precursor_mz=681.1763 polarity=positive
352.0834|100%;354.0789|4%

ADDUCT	[2M+Na]+
FORMULA	C17H16ClN3O2
PRECURSOR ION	C34H32Cl2N6NaO4+
INSTRUMENT	Bruker timsTOF Pro 2
COLLISION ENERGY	60 eV
CCS	268.5
